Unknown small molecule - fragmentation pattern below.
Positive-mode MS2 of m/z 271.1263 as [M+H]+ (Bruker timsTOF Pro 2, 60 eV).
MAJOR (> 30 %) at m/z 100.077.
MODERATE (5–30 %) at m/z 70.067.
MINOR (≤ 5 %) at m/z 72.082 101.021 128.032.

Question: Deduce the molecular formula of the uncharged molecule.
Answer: C13H16F2N2O2
Question: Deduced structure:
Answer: N1(CCC(=O)Nc2ccc(F)c(F)c2)CCOCC1
